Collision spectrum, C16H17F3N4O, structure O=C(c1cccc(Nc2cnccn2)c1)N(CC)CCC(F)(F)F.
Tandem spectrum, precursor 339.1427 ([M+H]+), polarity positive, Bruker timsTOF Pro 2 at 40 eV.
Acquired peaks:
198.067 = 58
172.084 = 3
170.072 = 100
169.065 = 2
168.063 = 2
143.061 = 13
140.032 = 16
120.026 = 15
Ion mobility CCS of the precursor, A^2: 176.0
